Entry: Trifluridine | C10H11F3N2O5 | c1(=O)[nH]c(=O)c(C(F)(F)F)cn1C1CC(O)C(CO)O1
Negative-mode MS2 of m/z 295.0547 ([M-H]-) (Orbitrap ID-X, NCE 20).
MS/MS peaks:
+ [<5%]: m/z 204.0270 [C8H5F3NO2-]
++ [5-30%]: m/z 116.0313 160.0212 162.0170 179.0068 [C5H2F3N2O2-] 180.0272 222.0375 [C8H7F3NO3-] 252.0479 [C9H9F3NO4-]
+++ [>30%]: m/z 41.9981 [CNO-] 295.0534 [C10H10F3N2O5-]
